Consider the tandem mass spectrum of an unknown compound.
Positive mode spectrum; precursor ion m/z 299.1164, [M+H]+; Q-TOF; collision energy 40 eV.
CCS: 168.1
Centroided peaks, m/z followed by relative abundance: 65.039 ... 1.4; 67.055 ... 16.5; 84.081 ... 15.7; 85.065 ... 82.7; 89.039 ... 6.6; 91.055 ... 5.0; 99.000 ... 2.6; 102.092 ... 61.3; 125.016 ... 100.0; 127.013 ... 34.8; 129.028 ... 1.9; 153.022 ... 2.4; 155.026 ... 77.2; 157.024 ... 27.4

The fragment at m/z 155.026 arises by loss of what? C6H12N2O2. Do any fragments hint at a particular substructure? 125.016 = chlorobenzyl, 91.055 = benzyl/tropylium. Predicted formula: C14H19ClN2O3. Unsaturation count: 6. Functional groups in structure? methoxy, urea, benzene ring, aryl chloride. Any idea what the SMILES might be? c1cc(CNC(=O)NCC2CCCO2)c(OC)cc1Cl.
